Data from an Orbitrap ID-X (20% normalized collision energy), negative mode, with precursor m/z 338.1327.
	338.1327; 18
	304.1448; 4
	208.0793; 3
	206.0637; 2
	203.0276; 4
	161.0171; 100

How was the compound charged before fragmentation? [M-H]-. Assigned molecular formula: C19H21N3OS. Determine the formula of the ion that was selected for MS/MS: C19H20N3OS-. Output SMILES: Cc1cc(C)c(NC(=O)CSCc2nc3ccccc3[nH]2)c(C)c1.
